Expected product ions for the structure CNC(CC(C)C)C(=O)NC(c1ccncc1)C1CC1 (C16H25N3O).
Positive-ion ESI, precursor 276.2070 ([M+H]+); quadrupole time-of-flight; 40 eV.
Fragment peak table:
strong (>30%): 100.113 [C6H14N+] 117.058 [C8H7N+] 130.066 [C9H8N+]
medium (5-30%): 80.050 [C5H6N+] 103.055 [C8H7+] 120.081 [C8H10N+] 132.079 145.076 [C9H9N2+] 147.092 [C9H11N2+] 149.107 [C9H13N2+] 173.071 [C10H9N2O+]
weak (<5%): 70.066 [C4H8N+] 93.058 [C6H7N+] 97.065 [C6H9O+] 106.066 [C7H8N+] 115.054 [C9H7+] 146.084 [C9H10N2+] 187.087 [C11H11N2O+] 201.102 [C12H13N2O+] 245.166 [C15H21N2O+]
CCS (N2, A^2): 175.8
